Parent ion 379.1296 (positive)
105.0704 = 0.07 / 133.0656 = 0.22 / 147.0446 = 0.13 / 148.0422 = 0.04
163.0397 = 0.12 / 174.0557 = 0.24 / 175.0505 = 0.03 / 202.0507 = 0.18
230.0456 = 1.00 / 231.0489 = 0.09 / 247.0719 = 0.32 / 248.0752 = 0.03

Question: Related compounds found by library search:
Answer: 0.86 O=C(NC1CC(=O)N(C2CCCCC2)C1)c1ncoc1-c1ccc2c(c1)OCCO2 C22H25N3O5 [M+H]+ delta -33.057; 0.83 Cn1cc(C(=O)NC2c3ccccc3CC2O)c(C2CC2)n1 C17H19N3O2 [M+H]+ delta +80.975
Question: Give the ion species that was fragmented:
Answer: [M+H]+
Question: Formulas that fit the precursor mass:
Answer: C14H23F5N2S2 (+0.1 ppm), C21H18N2O5 (+2.0 ppm), C24H23ClS (+3.8 ppm), C17H22F3O4P (+4.1 ppm), C11H24F2N4O4S2 (+4.3 ppm); 138 CHNOPSFCl formulas within 10 ppm
Question: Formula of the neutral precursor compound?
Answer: C21H18N2O5
Question: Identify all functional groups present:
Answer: amide; alcohol; benzene ring
Question: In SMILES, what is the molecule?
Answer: O=C(NC1c2ccccc2CC1O)c1ncoc1-c1ccc2c(c1)OCCO2
Question: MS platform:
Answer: Bruker timsTOF Pro 2
Question: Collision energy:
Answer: 20/40/60 eV combined
Question: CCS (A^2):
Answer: 186.3
